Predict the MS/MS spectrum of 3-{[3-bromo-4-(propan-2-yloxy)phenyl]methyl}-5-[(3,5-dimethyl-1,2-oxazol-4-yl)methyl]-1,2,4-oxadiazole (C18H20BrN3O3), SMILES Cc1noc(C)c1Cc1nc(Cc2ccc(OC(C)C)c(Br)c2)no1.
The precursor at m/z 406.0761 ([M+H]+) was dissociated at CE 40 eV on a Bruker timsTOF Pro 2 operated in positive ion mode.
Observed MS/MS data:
dominant, > 30 %	110.061 [C6H8NO+], 184.960 [C7H6BrO+]
intermediate, 5–30 %	68.050 [C4H6N+], 148.064
minor, ≤ 5 %	180.077 [C8H10N3O2+], 226.982 [C8H8BrN2O+], 227.007 [C10H12BrO+], 364.030 [C15H15BrN3O3+]
Ion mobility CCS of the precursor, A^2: 181.1
